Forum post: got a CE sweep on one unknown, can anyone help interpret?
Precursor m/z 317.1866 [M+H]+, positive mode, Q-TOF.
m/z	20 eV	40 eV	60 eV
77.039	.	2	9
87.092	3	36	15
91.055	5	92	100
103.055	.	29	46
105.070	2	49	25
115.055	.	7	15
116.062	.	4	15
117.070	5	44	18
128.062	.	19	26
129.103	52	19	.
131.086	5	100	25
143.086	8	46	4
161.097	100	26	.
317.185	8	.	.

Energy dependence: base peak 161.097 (C11H13O+) at low CE -> 91.055 (C7H7+) at high CE.
1. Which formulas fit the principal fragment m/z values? 161.097 C11H13O+, 143.086 C11H11+, 131.086 C10H11+, 129.103 C6H13N2O+, 128.062 C10H8+, 117.070 C9H9+, 116.062 C9H8+, 115.055 C9H7+
2. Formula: C18H24N2O3
3. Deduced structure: CC(=O)N1CCN(C(=O)C2(c3ccccc3)CCOCC2)CC1
